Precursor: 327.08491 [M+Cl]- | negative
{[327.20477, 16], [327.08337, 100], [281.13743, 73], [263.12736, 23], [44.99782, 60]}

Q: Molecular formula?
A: C12H20O8
Q: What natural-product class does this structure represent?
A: Terpenoids > Monoterpenoids
Q: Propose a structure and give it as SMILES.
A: CC1(C)COC(=O)C1OC1OC(CO)C(O)C(O)C1O
Q: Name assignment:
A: Pantoyl lactone glucoside
Q: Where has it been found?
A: Lygodium japonicum
Q: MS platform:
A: Orbitrap ID-X
Q: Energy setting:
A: NCE 15/20/60 merged
